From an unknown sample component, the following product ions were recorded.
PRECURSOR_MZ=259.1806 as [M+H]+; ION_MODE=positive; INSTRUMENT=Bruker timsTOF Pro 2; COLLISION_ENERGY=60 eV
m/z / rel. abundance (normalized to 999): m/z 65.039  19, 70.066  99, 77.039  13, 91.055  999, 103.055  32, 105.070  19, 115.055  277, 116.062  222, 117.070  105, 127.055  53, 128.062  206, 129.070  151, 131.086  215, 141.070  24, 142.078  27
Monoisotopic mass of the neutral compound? 258.1732
Elemental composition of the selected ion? C16H23N2O+
Major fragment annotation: 131.086 C10H11+, 129.070 C10H9+, 128.062 C10H8+, 117.070 C9H9+, 116.062 C9H8+, 115.055 C9H7+, 91.055 C7H7+, 70.066 C4H8N+
Diagnostic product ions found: 91.055 = benzyl/tropylium, 70.066 = pyrrolinium (proline/pyrrolidine immonium)
Elemental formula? C16H22N2O
Identify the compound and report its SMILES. NC(=O)N1CCCC1CC1CCCc2ccccc21
